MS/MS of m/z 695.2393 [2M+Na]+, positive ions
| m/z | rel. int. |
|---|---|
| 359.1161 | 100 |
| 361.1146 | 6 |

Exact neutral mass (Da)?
336.1256
Best-fit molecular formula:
C15H20N4O3S
Which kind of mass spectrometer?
Bruker timsTOF Pro 2
CE:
20 eV
Collision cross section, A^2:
253.7
